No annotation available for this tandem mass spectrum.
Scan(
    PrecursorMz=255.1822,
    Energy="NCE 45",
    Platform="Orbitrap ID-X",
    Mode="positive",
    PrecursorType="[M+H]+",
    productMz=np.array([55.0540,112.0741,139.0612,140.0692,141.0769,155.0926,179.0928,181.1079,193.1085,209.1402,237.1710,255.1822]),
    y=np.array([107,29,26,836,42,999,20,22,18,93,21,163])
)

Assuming [M+H]+, subtracting the adduct gives 255.1822 - 1.0073 = 254.1749 Da for the neutral.
2 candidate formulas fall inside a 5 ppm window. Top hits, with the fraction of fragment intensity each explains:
C9H23FN4O3 -1.9 ppm, 5%
C12H22N4O2 +2.5 ppm, 98%
Record: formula C12H22N4O2; mass accuracy +2.5 ppm; RDBE 4; chosen by fragment support.
Explained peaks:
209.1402 C10H17N4O+, loss of C2H6O
155.0926 C6H11N4O+, loss of C6H12O
141.0769 C5H9N4O+, loss of C7H14O
140.0692 C5H8N4O+, loss of C7H15O
55.0540 C4H7+, loss of C8H16N4O2
Fragment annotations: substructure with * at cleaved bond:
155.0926 *Nc1nc(NC)ncc1OC
55.0540 *CCCC
Taken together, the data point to Interferon receptor agonist (C12H22N4O2; CCCCC(CO)Nc1nc(NC)ncc1OC).
